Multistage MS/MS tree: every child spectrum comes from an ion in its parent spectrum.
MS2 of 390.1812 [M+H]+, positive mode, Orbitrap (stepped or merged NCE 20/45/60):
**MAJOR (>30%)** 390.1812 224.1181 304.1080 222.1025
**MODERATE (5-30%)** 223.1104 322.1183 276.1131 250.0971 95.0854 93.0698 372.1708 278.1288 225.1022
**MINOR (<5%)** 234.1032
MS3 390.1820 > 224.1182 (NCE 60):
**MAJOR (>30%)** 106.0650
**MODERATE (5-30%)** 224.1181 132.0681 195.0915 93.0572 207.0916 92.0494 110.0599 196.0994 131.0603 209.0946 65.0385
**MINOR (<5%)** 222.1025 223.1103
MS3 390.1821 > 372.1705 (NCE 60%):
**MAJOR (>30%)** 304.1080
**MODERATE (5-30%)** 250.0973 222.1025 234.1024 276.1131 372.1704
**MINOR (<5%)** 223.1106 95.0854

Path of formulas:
C23H24N3O3+ -(C9H10O3)-> C14H14N3+
C23H24N3O3+ -(H2O)-> C23H22N3O2+
Q: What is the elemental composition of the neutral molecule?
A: C23H23N3O3
Q: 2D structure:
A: CC1=CCC(C(=O)O)C(C(=O)Nc2ccc(-c3cn4cccc(C)c4n3)cc2)C1
